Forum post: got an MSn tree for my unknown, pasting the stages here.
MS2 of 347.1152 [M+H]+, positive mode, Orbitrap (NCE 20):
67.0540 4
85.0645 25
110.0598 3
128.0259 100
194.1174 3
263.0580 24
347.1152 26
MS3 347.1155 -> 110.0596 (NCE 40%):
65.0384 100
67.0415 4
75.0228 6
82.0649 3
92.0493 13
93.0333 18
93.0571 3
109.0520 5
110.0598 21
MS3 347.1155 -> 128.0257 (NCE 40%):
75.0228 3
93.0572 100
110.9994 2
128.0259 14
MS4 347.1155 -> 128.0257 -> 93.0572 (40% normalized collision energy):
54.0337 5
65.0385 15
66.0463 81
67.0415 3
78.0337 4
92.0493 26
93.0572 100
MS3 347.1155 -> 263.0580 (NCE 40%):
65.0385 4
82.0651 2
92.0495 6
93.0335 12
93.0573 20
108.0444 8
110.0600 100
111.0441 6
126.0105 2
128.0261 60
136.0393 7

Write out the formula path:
C18H20ClN2O3+ -(C12H12ClNO2)-> C6H8NO+
C18H20ClN2O3+ -(C12H13NO3)-> C6H7ClN+ -(Cl)-> C6H7N+
C18H20ClN2O3+ -(C5H8O)-> C13H12ClN2O2+
1. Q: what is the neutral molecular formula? C18H19ClN2O3
2. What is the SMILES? O=C(Nc1ccc(Cl)cc1)Nc1cccc(OCC2CCCO2)c1
